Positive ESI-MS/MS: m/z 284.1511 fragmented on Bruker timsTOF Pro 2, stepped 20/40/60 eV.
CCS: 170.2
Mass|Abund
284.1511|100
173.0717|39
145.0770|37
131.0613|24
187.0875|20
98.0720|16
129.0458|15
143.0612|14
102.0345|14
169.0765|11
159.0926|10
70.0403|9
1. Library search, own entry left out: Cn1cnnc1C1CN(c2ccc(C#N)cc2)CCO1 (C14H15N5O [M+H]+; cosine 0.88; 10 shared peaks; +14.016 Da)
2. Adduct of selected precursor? [M+H]+
3. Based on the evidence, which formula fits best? C15H17N5O
4. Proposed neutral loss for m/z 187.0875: C4H7N3
5. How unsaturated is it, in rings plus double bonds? 10
6. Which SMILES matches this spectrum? CCn1cnnc1C1CN(c2ccc(C#N)cc2)CCO1
